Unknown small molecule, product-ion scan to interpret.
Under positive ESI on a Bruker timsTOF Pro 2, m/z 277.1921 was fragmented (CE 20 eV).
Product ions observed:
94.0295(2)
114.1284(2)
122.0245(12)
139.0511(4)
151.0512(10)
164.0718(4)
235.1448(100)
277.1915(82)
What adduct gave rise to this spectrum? [M+H]+. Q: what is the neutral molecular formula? C16H24N2O2. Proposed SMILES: CCC1(CC)CN(C(=O)c2ccc(OC(C)C)cn2)C1.
